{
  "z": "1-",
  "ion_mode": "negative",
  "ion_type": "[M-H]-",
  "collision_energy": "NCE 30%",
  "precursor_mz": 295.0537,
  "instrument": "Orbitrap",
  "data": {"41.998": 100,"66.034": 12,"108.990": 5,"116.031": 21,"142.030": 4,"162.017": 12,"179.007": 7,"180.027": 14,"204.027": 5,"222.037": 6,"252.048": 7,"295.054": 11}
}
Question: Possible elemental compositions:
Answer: C10H14ClF5O2 (+2.5 ppm), C17H13O3P (+2.5 ppm), C10H11F3N2O5 (-3.5 ppm), C9H17N2O5PS (+4.7 ppm); 31 CHNOPSFCl formulas within 5 ppm
Question: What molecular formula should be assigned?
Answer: C10H11F3N2O5
Question: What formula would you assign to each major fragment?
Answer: 252.048 C9H9F3NO4-; 222.037 C8H7F3NO3-; 204.027 C8H5F3NO2-; 41.998 CNO-
Question: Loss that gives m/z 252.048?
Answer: CHNO
Question: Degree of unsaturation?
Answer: 5
Question: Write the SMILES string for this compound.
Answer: O=c1[nH]c(=O)n(C2CC(O)C(CO)O2)cc1C(F)(F)F
Question: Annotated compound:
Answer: Trifluridine
